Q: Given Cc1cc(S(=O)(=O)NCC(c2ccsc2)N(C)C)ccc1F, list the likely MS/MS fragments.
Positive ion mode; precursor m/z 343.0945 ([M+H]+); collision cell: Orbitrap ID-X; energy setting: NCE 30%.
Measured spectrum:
46.0651 18 C2H8N+
124.0214 12 C6H6NS+
125.0292 100 C6H7NS+
137.0509 5
173.0067 27 C7H6FO2S+
298.0367 20 C13H13FNO2S2+
